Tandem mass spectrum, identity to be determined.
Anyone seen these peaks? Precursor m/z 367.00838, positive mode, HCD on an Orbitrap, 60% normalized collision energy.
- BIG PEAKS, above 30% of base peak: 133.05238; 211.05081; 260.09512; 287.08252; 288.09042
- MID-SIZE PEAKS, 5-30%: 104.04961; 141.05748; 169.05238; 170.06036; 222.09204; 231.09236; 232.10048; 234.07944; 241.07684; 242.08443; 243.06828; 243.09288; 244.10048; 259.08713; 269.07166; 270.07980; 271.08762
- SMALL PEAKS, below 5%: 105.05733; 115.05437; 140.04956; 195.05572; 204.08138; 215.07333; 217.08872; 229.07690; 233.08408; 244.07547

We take [M+H]+, so the intact neutral weighs 367.00838 - 1.0073 = 366.0011 Da.
Elemental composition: C18H11BrN2O2, +2.0 ppm, RDBE 14.
Fragment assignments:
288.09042 C18H12N2O2+, loss of a bromine radical (Br)
287.08252 C18H11N2O2+, loss of hydrogen bromide (BrH)
260.09512 C17H12N2O+, loss of CBrO
259.08713 C17H11N2O+, loss of CHBrO
211.05081 C12H7N2O2+, loss of C6H5Br
Give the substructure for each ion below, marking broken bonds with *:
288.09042 *c1ccc(O)c(-c2cc(-c3ccccc3)c(C#N)c(=O)[nH]2)c1
287.08252 *c1ccc(O)c(-c2cc(-c3ccccc3)c(C#N)c(=O)[nH]2)c1
211.05081 *c1ccc(O)c(-c2cc(*)c(C#N)c(=O)[nH]2)c1
Which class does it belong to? Pyridines and derivatives / Phenylpyridines
Output: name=TCS PIM-1 1; formula=C18H11BrN2O2; smiles=C(#N)c1c(-c2ccccc2)cc(-c2cc(Br)ccc2O)[nH]c1=O
